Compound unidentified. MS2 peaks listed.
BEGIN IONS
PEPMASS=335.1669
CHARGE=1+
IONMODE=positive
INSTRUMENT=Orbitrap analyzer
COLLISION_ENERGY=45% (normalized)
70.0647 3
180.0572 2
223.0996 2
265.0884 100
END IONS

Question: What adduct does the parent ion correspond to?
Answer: [M+H]+
Question: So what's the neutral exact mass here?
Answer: 334.1594
Question: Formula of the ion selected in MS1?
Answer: C20H20FN4+
Question: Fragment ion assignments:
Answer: 265.0884 C15H10FN4+
Question: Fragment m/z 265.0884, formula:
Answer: C15H10FN4+
Question: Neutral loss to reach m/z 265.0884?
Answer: C5H10
Question: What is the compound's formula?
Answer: C20H19FN4
Question: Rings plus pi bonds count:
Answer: 13
Question: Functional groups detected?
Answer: benzene ring; imidazole; aryl fluoride
Question: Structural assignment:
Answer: CCCCCn1c(-c2ccc(F)cc2)nc2nc3ccccc3nc21
